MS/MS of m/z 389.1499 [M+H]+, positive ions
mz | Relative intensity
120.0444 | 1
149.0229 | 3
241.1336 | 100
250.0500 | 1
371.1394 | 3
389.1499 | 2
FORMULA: C23H20N2O4
FRAGMENTS: 241.1336 C15H17N2O+, 149.0229 C8H5O3+
RDBE: 15
SMILES: c1ccc(C(=O)Nc2cccc(C(=O)N(CC)c3ccccc3)c2)c(C(=O)O)c1
NAME: 2-({3-[(ETHYLANILINO)CARBONYL]ANILINO}CARBONYL)-BENZOIC ACID
INSTRUMENT: Orbitrap ID-X
COLLISION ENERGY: NCE 15%
